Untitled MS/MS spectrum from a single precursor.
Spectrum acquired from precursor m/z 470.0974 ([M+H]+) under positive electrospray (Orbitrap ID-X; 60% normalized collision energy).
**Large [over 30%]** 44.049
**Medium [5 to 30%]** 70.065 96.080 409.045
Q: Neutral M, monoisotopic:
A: 469.0904
Q: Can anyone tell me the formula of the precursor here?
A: C22H20ClF3NO5+
Q: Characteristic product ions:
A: 70.065 = pyrrolinium (proline/pyrrolidine immonium)
Q: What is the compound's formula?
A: C22H19ClF3NO5
Q: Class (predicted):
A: Flavones
Q: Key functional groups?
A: phenol, alcohol, tertiary amine, benzene ring, pyrrolidine, trifluoromethyl, aryl chloride
Q: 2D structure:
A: CN1CCC(c2c(O)cc(O)c3c(=O)cc(-c4ccc(C(F)(F)F)cc4Cl)oc23)C1CO
Q: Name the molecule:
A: Voruciclib
